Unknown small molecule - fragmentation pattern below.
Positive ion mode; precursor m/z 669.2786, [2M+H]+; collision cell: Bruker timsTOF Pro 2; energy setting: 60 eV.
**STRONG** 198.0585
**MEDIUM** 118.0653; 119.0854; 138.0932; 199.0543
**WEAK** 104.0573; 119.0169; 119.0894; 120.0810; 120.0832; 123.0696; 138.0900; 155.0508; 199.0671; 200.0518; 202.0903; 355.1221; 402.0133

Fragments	198.0585 C9H12NO2S+, 119.0854 C9H11+, 118.0653 C8H8N+
Formula	C17H22N2O3S
Smiles	COc1cc(C)ccc1NC(C)c1ccc(NS(C)(=O)=O)cc1
